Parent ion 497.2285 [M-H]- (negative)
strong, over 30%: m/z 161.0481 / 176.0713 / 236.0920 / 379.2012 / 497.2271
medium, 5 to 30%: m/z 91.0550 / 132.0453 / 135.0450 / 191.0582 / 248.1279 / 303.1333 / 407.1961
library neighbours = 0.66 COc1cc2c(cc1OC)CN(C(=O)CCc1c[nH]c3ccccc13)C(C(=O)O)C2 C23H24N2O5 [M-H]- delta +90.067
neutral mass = 498.2366
candidate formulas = C20H31FN8O6 (+1.4 ppm), C27H34N2O7 (-1.7 ppm), C25H34ClF3N4O (-3.1 ppm), C23H41F2O5PS (-4.5 ppm), C25H39O8P (-5.0 ppm); 123 CHNOPSFCl formulas within 5 ppm
formula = C27H34N2O7
class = Amino acids, peptides, and analogues
name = Moexipril
smiles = c1cccc(CCC(NC(C)C(=O)N2Cc3cc(OC)c(OC)cc3CC2C(=O)O)C(=O)OCC)c1
instrument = Orbitrap ID-X, MSn scans merged into one pseudo-MS2
collision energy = NCE 20/30/40/60 merged
